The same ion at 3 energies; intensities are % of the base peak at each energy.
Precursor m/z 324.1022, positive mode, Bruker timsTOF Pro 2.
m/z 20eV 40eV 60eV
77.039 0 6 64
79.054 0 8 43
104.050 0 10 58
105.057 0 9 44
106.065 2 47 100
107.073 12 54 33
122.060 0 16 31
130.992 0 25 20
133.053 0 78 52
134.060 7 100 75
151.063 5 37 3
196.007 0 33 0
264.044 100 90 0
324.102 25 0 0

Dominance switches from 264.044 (C11H10N3O3S+) to 106.065 (C7H8N+) across the collision energy range.
ADDUCT	[M+H]+
FORMULA	C14H17N3O4S
SMILES	Cc1cc(NS(=O)(=O)c2cnn(C(C)C)c2)ccc1C(=O)O
